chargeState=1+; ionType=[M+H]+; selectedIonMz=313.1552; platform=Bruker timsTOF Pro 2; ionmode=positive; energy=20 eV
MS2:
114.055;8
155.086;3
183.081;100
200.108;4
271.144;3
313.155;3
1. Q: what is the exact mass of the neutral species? 312.1474
2. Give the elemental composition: C18H20N2O3
3. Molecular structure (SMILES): CC(=O)NCCC(=O)NCc1ccccc1Oc1ccccc1
